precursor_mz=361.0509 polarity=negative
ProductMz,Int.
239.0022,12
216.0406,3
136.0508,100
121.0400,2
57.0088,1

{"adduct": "[M-H]-", "neutral_mass": "362.0582", "formula": "C16H12ClFN4O3", "class": "Pyrrolidines / Phenylpyrrolidines", "groups": "amide, imide, benzene ring, pyridine, aryl fluoride, aryl chloride", "smiles": "O=C(NNC1CC(=O)N(c2ccc(F)c(Cl)c2)C1=O)c1ccncc1", "name": "N'-[1-(3-chloro-4-fluorophenyl)-2,5-dioxopyrrolidin-3-yl]pyridine-4-carbohydrazide", "instrument": "Orbitrap ID-X", "collision_energy": "NCE 20%"}
